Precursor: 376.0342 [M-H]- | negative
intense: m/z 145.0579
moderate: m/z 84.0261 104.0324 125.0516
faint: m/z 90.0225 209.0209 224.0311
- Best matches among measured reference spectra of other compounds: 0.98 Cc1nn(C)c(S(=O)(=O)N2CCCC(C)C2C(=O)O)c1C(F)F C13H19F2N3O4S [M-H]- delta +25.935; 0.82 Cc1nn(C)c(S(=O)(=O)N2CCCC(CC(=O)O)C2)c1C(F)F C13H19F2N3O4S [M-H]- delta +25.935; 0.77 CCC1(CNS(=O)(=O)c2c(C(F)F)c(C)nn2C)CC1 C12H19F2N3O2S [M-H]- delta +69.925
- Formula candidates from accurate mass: C14H14ClF2N3O3S (+0.6 ppm), C11H15ClF3N3O4S (-2.4 ppm), C11H13Cl2F4N5O (-4.9 ppm); 168 CHNOPSFCl formulas within 10 ppm
- Which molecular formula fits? C14H14ClF2N3O3S
- What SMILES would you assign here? Cc1nn(C)c(S(=O)(=O)NC2COc3cccc(Cl)c32)c1C(F)F
- Which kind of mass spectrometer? Bruker timsTOF Pro 2
- Which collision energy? 40 eV
- CCS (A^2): 172.8
